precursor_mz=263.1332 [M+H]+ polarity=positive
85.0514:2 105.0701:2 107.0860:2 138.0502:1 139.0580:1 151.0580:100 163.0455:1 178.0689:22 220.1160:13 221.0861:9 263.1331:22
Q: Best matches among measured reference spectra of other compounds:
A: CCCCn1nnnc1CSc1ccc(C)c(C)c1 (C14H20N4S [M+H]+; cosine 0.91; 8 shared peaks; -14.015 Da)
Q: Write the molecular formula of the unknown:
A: C13H18N4S
Q: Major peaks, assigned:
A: 221.0861 C10H13N4S+, 151.0580 C9H11S+
Q: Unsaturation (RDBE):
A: 7
Q: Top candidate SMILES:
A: CCCn1nnnc1CSc1cc(C)ccc1C
Q: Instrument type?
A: Bruker timsTOF Pro 2
Q: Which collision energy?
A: 20 eV
Q: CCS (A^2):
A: 157.4
